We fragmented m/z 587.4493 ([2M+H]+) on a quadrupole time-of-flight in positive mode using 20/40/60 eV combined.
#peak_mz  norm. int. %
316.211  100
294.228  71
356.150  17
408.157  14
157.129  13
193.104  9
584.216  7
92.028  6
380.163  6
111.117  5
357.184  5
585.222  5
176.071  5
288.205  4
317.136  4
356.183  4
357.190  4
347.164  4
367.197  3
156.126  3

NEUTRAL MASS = 293.2216
FORMULA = C15H27N5O
SMILES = CC(C)N(CCc1nn[nH]n1)C(=O)C1CCCCCCC1
